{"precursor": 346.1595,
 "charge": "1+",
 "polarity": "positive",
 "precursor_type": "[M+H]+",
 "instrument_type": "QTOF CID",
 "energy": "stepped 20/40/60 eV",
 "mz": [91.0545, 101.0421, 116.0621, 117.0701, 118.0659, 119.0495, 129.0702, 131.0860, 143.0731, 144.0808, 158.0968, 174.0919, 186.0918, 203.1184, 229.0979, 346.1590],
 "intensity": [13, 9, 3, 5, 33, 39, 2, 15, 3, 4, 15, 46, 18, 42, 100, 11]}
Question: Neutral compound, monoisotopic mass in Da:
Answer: 345.1511
Question: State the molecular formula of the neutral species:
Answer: C18H23N3O2S
Question: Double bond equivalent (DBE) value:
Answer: 9
Question: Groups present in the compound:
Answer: urea, thioether, benzene ring
Question: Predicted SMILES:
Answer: Cc1ccc(-c2nc(CCNC(=O)NC3CCSCC3)co2)cc1
